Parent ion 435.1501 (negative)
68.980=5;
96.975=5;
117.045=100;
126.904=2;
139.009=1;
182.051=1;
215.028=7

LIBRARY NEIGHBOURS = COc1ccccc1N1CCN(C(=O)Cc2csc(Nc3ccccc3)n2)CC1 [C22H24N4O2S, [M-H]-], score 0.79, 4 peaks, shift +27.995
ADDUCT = [M-H]-
NEUTRAL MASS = 436.1569
FORMULA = C23H24N4O3S
FRAGMENTS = 215.028 C11H7N2OS-, 68.980 C3HS-
GROUPS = amide; tertiary amine; aniline nitrogen; benzene ring; piperazine; thiazole
SMILES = O=C(Cc1csc(Nc2ccccc2)n1)N1CCN(Cc2ccc3c(c2)OCO3)CC1
INSTRUMENT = Orbitrap ID-X
COLLISION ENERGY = NCE 60%
